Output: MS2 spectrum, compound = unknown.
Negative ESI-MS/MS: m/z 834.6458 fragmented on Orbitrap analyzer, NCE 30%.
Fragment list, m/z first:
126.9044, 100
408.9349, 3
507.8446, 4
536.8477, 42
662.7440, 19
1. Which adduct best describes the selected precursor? [M-H]-
2. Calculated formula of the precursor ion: C20H7I4O5-
3. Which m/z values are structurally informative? 126.9044 = iodide
4. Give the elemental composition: C20H8I4O5
5. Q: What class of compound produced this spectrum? Organoheterocyclic compounds > Benzopyrans > 1-benzopyrans
6. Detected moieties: lactone; phenol; benzene ring
7. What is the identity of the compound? Erythrosin B
8. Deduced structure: Ic1cc2c(c(I)c1O)Oc1c(cc(I)c(O)c1I)C21OC(=O)c2ccccc21
